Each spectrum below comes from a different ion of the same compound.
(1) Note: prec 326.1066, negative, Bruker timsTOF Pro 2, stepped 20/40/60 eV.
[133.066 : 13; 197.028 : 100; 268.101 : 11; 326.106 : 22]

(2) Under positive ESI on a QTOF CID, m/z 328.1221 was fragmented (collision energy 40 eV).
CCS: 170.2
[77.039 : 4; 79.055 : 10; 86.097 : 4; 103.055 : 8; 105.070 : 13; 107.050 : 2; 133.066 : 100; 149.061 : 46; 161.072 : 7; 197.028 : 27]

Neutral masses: 327.1139 from 326.1066 as [M-H]-; 327.1148 from 328.1221 as [M+H]+.
Q: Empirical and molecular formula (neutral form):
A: C15H21NO5S
Q: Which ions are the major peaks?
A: from the [M+H]+ precursor, 197.028 C9H9O3S+, 133.066 C9H9O+, 105.070 C8H9+, 103.055 C8H7+, 79.055 C6H7+
Q: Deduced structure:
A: CCC(C)N(CC(=O)O)S(=O)(=O)c1ccc2c(c1)CC(C)O2
